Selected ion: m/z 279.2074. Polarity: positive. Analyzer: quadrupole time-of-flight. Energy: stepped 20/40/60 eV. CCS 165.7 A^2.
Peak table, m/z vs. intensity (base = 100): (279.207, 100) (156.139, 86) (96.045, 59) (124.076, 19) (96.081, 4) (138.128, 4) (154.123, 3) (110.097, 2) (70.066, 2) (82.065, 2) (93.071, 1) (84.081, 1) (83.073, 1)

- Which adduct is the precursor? [M+H]+
- Precursor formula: C16H27N2O2+
- Which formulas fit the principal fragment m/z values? 156.139 C9H18NO+, 124.076 C7H10NO+, 96.045 C5H6NO+
- Annotate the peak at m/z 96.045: C5H6NO+
- Which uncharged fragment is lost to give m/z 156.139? C7H9NO
- Suggest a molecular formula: C16H26N2O2
- What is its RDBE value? 5
- Please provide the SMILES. CCc1noc(C)c1CN1CCCC2(CCCCO2)C1
